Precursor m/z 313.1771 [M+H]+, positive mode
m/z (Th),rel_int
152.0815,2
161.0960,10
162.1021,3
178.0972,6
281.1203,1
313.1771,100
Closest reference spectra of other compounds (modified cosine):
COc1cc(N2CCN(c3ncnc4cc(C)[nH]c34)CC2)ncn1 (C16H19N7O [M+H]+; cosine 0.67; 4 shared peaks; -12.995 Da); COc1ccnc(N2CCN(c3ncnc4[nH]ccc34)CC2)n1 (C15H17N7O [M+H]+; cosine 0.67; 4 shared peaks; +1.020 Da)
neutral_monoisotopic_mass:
312.1699
Which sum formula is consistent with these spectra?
C16H20N6O
What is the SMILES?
COc1ccnc(N2CCN(c3cc(C4CC4)ncn3)CC2)n1
Which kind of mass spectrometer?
Orbitrap ID-X
Which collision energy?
NCE 20
